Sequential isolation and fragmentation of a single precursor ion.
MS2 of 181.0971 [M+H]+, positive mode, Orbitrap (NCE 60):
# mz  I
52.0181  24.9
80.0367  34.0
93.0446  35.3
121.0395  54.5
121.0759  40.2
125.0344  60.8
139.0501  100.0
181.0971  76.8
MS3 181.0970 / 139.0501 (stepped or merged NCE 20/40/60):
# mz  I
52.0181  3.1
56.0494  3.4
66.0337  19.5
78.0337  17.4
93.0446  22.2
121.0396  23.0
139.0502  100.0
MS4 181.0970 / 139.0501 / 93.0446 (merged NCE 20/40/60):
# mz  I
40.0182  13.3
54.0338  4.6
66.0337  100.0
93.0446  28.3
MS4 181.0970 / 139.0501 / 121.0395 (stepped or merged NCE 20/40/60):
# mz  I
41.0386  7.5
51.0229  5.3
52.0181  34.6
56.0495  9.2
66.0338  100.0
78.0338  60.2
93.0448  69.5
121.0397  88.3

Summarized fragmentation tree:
C9H13N2O2+, minus C3H6 gives C6H7N2O2+, minus CH2O2 gives C5H5N2+
C9H13N2O2+, minus C3H6 gives C6H7N2O2+, minus H2O gives C6H5N2O+
Formula: C9H12N2O2
Smiles: CC1CCc2nc(C(=O)O)cn2C1
